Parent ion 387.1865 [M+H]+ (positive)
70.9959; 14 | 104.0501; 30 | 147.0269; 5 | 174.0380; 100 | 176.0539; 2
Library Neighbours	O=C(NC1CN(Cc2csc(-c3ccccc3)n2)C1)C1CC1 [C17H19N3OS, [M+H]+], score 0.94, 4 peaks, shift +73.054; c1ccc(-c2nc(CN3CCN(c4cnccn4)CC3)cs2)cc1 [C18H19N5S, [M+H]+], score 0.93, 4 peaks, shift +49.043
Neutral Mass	386.1776
Formula	C20H26N4O2S
Fragments	174.0380 C10H8NS+
Smiles	O=C(NC1CCCOC1)N1CCN(Cc2csc(-c3ccccc3)n2)CC1
Instrument	Bruker timsTOF Pro 2
Collision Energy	60 eV
Ccs	198.6
